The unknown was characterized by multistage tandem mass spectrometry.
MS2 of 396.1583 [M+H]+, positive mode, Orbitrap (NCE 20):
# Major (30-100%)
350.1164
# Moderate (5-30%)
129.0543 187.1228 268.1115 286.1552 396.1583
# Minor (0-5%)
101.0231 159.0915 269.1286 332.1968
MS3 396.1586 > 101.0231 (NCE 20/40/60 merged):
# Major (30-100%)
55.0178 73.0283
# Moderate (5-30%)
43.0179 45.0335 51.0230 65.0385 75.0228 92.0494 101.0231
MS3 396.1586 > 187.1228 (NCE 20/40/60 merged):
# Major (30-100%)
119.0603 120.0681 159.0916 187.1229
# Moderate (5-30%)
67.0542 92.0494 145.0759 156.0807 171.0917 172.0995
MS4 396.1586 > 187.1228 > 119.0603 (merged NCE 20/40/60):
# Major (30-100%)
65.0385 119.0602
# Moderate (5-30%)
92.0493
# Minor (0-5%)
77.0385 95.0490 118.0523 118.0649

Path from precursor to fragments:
C18H26N3O5S+ -(C14H21N3O2S)-> C4H5O3+
C18H26N3O5S+ -(C6H11NO5S)-> C12H15N2+ -(C5H8)-> C7H7N2+
formula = C18H25N3O5S
smiles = O=C(CCC(=O)N1CCC(N2c3ccccc3N(C)S2(=O)=O)CC1)OCC
